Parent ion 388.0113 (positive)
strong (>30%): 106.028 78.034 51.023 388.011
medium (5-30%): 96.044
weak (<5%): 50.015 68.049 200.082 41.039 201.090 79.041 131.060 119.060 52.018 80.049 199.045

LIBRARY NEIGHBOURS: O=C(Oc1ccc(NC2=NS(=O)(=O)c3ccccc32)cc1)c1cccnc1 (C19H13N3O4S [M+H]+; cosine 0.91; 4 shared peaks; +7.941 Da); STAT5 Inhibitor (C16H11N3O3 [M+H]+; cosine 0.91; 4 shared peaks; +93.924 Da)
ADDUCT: [M+H]+
FORMULA: C17H14BrN3OS
FRAGMENTS: 106.028 C6H4NO+, 78.034 C5H4N+
CLASS: Thioethers / Aryl thioethers
GROUPS: benzene ring; pyridine; pyrazole; aryl bromide
SMILES: Cc1nn(C(=O)c2cccnc2)c(C)c1Sc1ccc(Br)cc1
INSTRUMENT: Orbitrap ID-X, MSn scans merged into one pseudo-MS2
COLLISION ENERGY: stepped or merged NCE 20/40/45/60
